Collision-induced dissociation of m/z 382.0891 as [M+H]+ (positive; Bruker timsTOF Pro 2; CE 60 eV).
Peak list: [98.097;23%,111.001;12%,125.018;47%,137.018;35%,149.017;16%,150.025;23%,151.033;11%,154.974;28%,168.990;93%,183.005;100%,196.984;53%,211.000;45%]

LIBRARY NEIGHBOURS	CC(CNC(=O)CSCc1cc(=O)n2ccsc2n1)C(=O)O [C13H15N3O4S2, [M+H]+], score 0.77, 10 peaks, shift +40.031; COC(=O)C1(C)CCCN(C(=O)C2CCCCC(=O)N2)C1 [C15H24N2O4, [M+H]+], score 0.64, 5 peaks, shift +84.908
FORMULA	C16H19N3O4S2
FRAGMENTS	211.000 C8H7N2OS2+, 196.984 C7H5N2OS2+, 183.005 C7H7N2S2+, 168.990 C6H5N2S2+, 125.018 C5H5N2S+
SMILES	CC1CCC(C(=O)O)CN1C(=O)CSCc1cc(=O)n2ccsc2n1
